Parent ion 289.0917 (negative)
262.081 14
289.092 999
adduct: [M-H]-
neutral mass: 290.0991
candidate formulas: C11H13F3N4O2 (-0.3 ppm), C9H10N10O2 (+0.5 ppm), C8H14F4N4O3 (-4.2 ppm); 19 CHNOPSFCl formulas within 5 ppm
formula: C11H13F3N4O2
groups: amide, lactam, pyrazole, trifluoromethyl
smiles: O=C1CCCC(C(=O)Nc2cnn(CC(F)(F)F)c2)N1
instrument: Orbitrap ID-X
collision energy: 20% (normalized)
